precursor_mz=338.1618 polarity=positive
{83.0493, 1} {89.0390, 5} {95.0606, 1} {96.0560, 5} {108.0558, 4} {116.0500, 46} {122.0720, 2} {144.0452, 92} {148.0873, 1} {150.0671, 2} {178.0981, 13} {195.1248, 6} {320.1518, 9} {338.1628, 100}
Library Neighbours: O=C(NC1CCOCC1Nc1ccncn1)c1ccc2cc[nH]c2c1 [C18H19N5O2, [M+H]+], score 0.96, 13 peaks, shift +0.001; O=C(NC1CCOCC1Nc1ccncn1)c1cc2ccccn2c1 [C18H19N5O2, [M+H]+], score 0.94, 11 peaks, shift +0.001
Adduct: [M+H]+
Neutral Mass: 337.1539
Formula: C18H19N5O2
Smiles: O=C(NC1CCOCC1Nc1ccncn1)c1cccc2[nH]ccc12
Instrument: Bruker timsTOF Pro 2
Collision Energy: 20/40/60 eV combined
Ccs: 185.1
